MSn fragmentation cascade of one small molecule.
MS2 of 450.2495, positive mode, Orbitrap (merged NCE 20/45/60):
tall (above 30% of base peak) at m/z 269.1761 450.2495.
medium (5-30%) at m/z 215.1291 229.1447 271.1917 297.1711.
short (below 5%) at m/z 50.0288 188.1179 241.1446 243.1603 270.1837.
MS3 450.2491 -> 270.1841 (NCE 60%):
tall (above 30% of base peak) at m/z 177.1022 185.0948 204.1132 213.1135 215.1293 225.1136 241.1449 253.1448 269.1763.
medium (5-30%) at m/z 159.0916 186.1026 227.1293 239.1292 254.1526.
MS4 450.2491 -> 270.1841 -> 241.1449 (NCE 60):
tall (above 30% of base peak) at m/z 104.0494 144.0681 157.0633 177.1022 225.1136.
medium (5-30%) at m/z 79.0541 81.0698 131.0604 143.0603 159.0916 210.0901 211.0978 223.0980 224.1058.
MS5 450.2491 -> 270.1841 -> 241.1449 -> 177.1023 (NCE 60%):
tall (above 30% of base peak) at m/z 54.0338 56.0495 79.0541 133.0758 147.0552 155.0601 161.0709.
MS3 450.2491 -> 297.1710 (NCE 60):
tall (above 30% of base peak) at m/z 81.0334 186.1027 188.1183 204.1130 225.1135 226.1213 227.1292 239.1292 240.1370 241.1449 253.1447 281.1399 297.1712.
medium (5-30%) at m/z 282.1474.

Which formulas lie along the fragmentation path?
C25H32N5O3+ -(C8H11NO2)-> C17H21N4O+
What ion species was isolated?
[M+H]+
Molecular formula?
C25H31N5O3
Which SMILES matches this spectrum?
CCc1nc2cc(N3CCCC(C(=O)Nc4ccc(OC)cc4OC)C3)cnc2nc1CC
Compound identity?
1-{2,3-DIETHYLPYRIDO[2,3-B]PYRAZIN-7-YL}-N-(2,4-DIMETHOXYPHENYL)PIPERIDINE-3-CARBOXAMIDE
